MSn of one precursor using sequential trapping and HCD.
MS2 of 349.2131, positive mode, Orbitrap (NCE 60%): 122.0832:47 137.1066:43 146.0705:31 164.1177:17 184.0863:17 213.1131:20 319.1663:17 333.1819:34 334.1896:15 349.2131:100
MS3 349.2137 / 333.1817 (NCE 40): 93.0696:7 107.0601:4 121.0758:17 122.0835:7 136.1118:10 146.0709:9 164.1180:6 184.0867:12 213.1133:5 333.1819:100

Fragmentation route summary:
C20H25N6+, minus CH4 gives C19H21N6+
Question: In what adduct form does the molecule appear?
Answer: [M+H]+
Question: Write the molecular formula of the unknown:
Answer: C20H24N6
Question: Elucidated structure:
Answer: CC(C)(C)c1ccc(N2CC3CN(c4ccc(C#N)nc4)CC3C2)nn1
